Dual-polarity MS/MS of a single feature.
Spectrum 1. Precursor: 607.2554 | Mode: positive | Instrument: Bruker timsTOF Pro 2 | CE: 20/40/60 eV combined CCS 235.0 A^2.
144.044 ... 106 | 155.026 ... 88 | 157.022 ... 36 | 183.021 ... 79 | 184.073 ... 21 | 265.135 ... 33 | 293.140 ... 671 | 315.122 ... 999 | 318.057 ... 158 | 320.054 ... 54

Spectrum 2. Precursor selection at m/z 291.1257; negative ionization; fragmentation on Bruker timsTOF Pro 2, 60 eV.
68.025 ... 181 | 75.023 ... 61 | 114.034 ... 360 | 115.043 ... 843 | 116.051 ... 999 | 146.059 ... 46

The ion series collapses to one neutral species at 292.1331 from 607.2554 as [2M+Na]+; 292.1330 from 291.1257 as [M-H]-.
Formula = C17H16N4O
Fragments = from the [M-H]- precursor, 116.051 C8H6N-, 115.043 C8H5N-, 114.034 C8H4N-, 75.023 C6H3-, 68.025 C2H2N3-
Smiles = Cc1ccc(C)c(NC(=O)c2cccc(-n3ccnn3)c2)c1
Name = N-(2,5-dimethylphenyl)-3-(1H-1,2,3-triazol-1-yl)benzamide
